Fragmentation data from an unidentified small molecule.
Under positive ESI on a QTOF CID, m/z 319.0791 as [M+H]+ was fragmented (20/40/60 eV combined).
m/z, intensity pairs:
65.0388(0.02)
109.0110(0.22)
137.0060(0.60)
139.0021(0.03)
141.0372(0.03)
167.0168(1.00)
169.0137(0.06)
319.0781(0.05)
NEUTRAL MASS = 318.0708
PRECURSOR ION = C12H19N2O4S2+
FRAGMENTS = 167.0168 C8H7O2S+, 137.0060 C7H5OS+, 109.0110 C6H5S+
FORMULA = C12H18N2O4S2
RDBE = 5
GROUPS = amide, sulfonamide, thiophene
NAME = N-(2-ethanesulfonamidoethyl)-4H,6H,7H-thieno[3,2-c]pyran-2-carboxamide
SMILES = CCS(=O)(=O)NCCNC(=O)c1cc2c(s1)CCOC2
